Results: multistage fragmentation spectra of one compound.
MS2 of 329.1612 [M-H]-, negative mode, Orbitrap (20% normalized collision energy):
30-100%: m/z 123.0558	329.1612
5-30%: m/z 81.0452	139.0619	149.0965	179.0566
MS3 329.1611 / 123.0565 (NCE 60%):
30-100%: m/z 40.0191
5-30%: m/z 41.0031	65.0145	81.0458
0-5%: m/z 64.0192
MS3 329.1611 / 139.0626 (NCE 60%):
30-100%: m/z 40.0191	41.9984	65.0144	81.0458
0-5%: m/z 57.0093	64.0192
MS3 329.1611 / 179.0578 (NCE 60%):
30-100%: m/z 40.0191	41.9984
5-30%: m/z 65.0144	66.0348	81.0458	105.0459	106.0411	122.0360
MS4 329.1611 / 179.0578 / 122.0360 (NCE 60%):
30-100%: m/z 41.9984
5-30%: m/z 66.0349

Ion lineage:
C17H21N4O3-, minus C12H14O2 gives C5H7N4O-
C17H21N4O3-, minus C10H14O gives C7H7N4O2-, minus C2H3NO gives C5H4N3O-
FORMULA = C17H22N4O3
SMILES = Cc1ccc(C(C)C)c(OCC(=O)NNC(=O)c2cc(C)[nH]n2)c1
